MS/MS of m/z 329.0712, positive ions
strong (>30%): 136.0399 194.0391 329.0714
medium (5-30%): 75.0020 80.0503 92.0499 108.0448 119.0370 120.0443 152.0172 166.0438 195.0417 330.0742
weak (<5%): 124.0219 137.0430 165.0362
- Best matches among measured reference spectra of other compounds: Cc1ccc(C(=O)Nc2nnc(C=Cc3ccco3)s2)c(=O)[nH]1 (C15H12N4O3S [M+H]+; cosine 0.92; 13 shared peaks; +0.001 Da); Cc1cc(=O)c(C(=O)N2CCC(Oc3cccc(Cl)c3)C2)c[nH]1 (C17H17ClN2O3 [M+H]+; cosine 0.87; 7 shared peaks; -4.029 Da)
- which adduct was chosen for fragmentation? [M+H]+
- Which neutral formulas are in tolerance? C15H12N4O3S (+2.8 ppm), C14H14ClF5O (-4.3 ppm), C18H8F4N2 (+4.8 ppm), C10H12F4N4O2S (+6.7 ppm), C14H11F3N2O4 (-9.7 ppm); 93 CHNOPSFCl formulas within 10 ppm
- what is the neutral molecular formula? C15H12N4O3S
- IHD? 12
- Which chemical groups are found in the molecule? amide, pyridine, furan
- Top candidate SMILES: Cc1cc(=O)c(C(=O)Nc2nnc(C=Cc3ccco3)s2)c[nH]1
- MS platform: Bruker timsTOF Pro 2
- CE: stepped 20/40/60 eV
- Collision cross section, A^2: 177.5
